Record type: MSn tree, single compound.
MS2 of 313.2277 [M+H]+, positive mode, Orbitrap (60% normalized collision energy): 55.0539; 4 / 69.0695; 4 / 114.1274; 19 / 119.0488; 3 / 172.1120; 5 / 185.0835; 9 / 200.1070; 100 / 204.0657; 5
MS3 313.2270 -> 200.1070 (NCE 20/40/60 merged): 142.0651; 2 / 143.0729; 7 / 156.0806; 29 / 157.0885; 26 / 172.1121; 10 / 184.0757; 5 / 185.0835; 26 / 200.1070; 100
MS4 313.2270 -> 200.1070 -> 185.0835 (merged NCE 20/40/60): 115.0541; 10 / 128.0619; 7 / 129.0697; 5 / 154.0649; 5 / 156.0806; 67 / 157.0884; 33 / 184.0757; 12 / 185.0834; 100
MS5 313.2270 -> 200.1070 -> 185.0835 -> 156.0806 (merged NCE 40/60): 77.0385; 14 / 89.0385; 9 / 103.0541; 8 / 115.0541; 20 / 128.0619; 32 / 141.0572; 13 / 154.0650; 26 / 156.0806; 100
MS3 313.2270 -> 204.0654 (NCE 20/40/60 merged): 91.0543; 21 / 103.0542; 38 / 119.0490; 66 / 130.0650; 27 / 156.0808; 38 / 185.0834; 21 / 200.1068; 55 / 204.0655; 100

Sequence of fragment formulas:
C20H29N2O+ -(C7H15N)-> C13H14NO+ -(CH3)-> C12H11NO+ -(CHO)-> C11H10N+
Q: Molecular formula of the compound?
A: C20H28N2O
Q: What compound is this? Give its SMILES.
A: CCc1ccc2[nH]c(C)c(CN3CCCCC3CC)c(=O)c2c1
